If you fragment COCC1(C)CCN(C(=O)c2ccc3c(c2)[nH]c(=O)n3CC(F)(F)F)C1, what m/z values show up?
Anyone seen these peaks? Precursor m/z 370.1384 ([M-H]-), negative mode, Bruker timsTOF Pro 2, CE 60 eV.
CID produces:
116.0367 5, 127.0298 100, 141.0462 9, 168.0569 13, 172.0521 6, 182.0355 7, 194.0367 5, 226.0989 14, 236.0825 12, 272.1395 64, 282.1247 10, 302.1305 41
CCS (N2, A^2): 195.8
